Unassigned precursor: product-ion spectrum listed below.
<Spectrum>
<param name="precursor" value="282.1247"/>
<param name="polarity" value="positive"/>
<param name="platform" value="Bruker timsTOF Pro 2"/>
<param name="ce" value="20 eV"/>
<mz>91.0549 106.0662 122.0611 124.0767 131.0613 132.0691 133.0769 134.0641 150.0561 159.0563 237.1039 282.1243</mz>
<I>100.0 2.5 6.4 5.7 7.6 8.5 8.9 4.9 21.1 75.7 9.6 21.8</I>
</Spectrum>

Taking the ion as [M+H]+, the neutral mass is 282.1247 - 1.0073 = 281.1174 Da.
Searched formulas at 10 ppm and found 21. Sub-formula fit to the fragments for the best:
C13H16FN3O3 -0.5 ppm, 94%
C7H17FN7O2P +3.2 ppm, 98%
C16H15N3O2 +3.5 ppm, 98%
C13H19N3O2S -8.4 ppm, 96%
C9H12FN9O +9.0 ppm, 86%
Parsimony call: C16H15N3O2 (+3.5 ppm, RDBE 11) beats C7H17FN7O2P, which covers the fragments equally but needs more heteroatom kinds.
Interpretation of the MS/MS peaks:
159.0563 C9H7N2O+, loss of C7H9NO
133.0769 C8H9N2+, loss of C8H7NO2
132.0691 C8H8N2+, loss of C8H8NO2
131.0613 C8H7N2+, loss of C8H9NO2
91.0549 C7H7+, loss of C9H9N3O2; benzyl/tropylium
Fragmentation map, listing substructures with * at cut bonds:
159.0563 *c1nc(Cc2ccccc2)no1
91.0549 *Cc1ccccc1
Result: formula C16H15N3O2, SMILES c1ccc(Cc2noc(-c3noc4c3CCCC4)n2)cc1
